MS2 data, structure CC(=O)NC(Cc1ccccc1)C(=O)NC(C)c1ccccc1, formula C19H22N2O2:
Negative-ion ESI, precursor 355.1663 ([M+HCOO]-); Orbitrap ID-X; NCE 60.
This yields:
41.998:8 44.998:100 58.030:20 118.066:10 131.050:8 250.124:5
